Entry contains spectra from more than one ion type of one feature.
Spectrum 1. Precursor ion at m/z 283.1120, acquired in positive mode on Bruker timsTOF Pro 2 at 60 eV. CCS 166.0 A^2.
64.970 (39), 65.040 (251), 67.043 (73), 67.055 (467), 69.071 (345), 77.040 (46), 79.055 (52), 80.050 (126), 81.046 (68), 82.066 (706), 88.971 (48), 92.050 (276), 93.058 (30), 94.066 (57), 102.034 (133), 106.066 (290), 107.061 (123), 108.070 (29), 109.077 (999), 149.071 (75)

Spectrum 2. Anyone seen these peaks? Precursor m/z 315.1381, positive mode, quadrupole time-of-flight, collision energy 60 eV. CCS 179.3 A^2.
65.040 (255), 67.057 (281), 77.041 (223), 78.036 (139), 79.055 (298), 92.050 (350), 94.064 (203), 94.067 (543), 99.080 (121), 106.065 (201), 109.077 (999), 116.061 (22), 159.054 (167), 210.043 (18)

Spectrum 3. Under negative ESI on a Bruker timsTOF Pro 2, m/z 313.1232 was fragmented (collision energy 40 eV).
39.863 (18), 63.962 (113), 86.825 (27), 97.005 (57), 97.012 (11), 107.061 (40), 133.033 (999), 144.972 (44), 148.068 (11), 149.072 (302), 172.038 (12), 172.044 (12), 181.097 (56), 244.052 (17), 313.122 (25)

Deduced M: 314.1309 from 283.1120 as [M+H-CH3OH]+, 314.1308 from 315.1381 as [M+H]+, 314.1305 from 313.1232 as [M-H]-.
formula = C14H22N2O4S
fragments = from the [M-H]- precursor, 181.097 C9H13N2O2-, 149.072 C8H9N2O-, 144.972 C3HN2O3S-, 133.033 C5H9O2S-, 63.962 O2S-
smiles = COC1(c2noc(CS(=O)(=O)C3CCCC3)n2)CCCC1
